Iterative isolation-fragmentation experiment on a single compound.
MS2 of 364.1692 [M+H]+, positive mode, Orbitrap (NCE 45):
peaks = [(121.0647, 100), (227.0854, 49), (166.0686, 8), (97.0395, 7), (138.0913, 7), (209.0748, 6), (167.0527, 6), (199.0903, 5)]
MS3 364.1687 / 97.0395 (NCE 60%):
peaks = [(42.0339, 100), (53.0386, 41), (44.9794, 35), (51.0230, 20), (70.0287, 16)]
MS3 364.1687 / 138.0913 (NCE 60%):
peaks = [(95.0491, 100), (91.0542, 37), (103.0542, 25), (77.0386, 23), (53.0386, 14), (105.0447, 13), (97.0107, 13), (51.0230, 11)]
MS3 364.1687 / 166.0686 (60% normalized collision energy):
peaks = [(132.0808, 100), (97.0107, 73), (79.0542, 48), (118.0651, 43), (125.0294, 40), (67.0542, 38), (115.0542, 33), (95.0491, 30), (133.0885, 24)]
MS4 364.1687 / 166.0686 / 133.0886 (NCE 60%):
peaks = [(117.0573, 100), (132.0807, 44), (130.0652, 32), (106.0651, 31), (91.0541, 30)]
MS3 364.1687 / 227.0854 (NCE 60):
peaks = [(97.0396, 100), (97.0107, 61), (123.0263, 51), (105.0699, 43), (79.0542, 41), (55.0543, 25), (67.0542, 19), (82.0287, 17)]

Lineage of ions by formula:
C18H26N3O3S+, minus C14H21NO2S gives C4H5N2O+
C18H26N3O3S+, minus C10H14N2O2S gives C8H12NO+
C18H26N3O3S+, minus C9H14N2O3 gives C9H12NS+, minus HS gives C9H11N+
Formula: C18H25N3O3S
Smiles: O=C(CCCCC1SCC2NC(=O)NC21)NCCc1ccc(O)cc1
Name: Biotinyl tyramide
